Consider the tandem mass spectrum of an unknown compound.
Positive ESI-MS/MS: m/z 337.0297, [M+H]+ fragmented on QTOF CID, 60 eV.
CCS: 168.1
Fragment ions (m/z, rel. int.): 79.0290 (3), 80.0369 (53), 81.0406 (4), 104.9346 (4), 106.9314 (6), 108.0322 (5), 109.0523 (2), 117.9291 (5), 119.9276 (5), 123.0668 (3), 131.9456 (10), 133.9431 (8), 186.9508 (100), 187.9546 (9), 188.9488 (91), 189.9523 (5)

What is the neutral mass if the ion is [M+H]+? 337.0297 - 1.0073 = 336.0224 Da.
Elemental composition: C13H13BrN4O2, +0.7 ppm, RDBE 9.
Observed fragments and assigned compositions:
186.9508 C5H4BrN2O+, loss of C8H10N2O
108.0322 C5H4N2O+, loss of C8H10BrN2O
80.0369 C4H4N2+, loss of C9H10BrN2O2
Everything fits Cc1cnc2c(c1)N(C(=O)c1nn(C)cc1Br)CCO2, a C13H13BrN4O2 molecule.
